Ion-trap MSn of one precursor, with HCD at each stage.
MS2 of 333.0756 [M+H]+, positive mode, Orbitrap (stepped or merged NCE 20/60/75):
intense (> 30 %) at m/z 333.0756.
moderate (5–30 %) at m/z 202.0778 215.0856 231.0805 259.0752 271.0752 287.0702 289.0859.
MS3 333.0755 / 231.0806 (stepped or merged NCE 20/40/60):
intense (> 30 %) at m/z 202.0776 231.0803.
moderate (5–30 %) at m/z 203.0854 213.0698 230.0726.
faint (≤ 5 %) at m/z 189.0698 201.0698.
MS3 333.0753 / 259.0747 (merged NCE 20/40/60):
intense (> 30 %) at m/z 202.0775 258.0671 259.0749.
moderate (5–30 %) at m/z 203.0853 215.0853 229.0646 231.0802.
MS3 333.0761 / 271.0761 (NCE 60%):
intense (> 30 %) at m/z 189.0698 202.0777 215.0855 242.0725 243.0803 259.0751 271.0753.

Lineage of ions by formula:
C20H13O5+, minus C2H2O3 gives C18H11O2+
C20H13O5+, minus CH2O3 gives C19H11O2+
Question: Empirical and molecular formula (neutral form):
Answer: C20H12O5
Question: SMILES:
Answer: O=C1OC2(c3ccc(O)cc3Oc3cc(O)ccc32)c2ccccc21
Question: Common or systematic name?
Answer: fluorescein
